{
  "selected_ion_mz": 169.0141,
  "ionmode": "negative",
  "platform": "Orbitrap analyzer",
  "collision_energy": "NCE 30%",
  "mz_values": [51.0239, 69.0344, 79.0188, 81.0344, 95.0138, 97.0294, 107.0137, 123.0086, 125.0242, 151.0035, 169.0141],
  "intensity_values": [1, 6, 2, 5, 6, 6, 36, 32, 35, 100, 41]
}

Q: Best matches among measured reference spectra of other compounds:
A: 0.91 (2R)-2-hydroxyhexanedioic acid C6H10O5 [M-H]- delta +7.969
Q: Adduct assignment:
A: [M-H]-
Q: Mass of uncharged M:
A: 170.0215
Q: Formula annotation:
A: C7H6O5
Q: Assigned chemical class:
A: Benzoic acids and derivatives
Q: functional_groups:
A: carboxylic acid, phenol, benzene ring
Q: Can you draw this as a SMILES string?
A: O=C(O)c1ccc(O)c(O)c1O
Q: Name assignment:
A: 2,3,4-TRIHYDROXYBENZOIC ACID
